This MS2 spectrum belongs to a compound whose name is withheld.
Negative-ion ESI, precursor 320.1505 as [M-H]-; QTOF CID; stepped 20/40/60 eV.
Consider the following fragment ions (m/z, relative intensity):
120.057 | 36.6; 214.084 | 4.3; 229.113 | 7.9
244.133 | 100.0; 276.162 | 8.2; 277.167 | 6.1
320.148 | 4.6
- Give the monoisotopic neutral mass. 321.1576
- Give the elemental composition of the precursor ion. C17H22NO5-
- Top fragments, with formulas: 244.133 C15H18NO2-; 120.057 C8H8O-
- Give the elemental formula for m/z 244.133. C15H18NO2-
- Product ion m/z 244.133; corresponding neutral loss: C2H4O3
- Identify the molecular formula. C17H23NO5
- What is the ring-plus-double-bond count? 7
- Groups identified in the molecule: carboxylic acid; amide; methoxy; benzene ring; pyrrolidine
- Connectivity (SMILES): COc1c(C)cc(C(=O)N2CC(OC)CC2CC(=O)O)cc1C
